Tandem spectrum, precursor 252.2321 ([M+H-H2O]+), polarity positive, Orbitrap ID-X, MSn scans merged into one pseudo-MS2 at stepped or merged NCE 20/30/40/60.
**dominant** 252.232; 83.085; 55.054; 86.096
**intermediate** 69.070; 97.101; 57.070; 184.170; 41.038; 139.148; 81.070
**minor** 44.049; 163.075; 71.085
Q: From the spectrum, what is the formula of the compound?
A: C16H31NO2
Q: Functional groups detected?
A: amide, alcohol
Q: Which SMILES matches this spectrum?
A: CCCCC1CCC(C(=O)NCC(C)(O)CC)CC1
